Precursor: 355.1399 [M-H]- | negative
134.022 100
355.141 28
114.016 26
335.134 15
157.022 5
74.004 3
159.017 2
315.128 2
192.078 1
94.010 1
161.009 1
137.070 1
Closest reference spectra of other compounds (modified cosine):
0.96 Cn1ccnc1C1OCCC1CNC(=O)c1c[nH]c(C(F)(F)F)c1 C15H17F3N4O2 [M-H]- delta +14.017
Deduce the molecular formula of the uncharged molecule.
C16H19F3N4O2
Molecular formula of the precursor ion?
C16H18F3N4O2-
Top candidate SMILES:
CCn1ccnc1C1OCCC1CNC(=O)c1c[nH]c(C(F)(F)F)c1
Instrument:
Bruker timsTOF Pro 2
Collision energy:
40 eV
Collision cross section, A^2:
177.3
